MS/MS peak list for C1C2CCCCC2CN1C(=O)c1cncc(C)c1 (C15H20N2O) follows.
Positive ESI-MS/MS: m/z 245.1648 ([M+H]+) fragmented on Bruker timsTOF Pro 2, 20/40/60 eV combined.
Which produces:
strong (>30%): 122.060 [C7H8NO+] 245.165 [C15H21N2O+]
medium (5-30%): 94.065 [C6H8N+] 124.112 [C8H14N+]
weak (<5%): 67.054 [C5H7+] 92.049 [C6H6N+] 93.057 [C6H7N+] 95.085 [C7H11+]
Collision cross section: 165.3
